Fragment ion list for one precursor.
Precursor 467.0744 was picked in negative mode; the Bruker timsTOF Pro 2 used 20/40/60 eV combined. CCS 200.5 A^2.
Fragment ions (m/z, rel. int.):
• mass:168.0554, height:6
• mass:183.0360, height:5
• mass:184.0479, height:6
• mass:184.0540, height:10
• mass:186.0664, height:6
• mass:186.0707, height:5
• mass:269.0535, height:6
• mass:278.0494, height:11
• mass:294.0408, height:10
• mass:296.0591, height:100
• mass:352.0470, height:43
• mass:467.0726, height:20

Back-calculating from [M+HCOO]-, 467.0744 - 44.9982 yields a neutral mass of 422.0762 Da.
Of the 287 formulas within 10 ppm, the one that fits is C19H14ClF3N4O2 (+1.1 ppm, RDBE 13).
The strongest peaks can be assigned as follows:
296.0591 C16H11ClN3O-, loss of C4H4F3NO3
278.0494 C16H9ClN3-, loss of C4H6F3NO4
186.0664 C10H8N3O-, loss of C10H7ClF3NO3
Best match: 1-[1-(4-chlorophenyl)-1H-1,3-benzodiazole-6-carbonyl]-3-(2,2,2-trifluoroethyl)imidazolidin-4-one (C19H14ClF3N4O2), SMILES O=C1CN(C(=O)c2ccc3ncn(-c4ccc(Cl)cc4)c3c2)CN1CC(F)(F)F
